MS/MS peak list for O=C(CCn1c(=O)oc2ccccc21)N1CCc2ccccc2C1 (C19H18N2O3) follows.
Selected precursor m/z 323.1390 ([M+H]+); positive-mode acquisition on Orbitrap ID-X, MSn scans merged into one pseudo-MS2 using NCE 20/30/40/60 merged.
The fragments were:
>30%: [190.0499 [C10H8NO3+], 148.0391 [C8H6NO2+], 55.0177 [C3H3O+], 77.0385 [C6H5+], 51.0229, 95.0490 [C6H7O+], 323.1394 [C19H19N2O3+]]
5-30%: [188.1069 [C12H14NO+], 134.0962 [C9H12N+], 105.0446, 104.0493 [C7H6N+], 136.0391 [C7H6NO2+], 53.0385, 105.0697 [C8H9+]]
<5%: [132.0806 [C9H10N+], 117.0697 [C9H9+]]
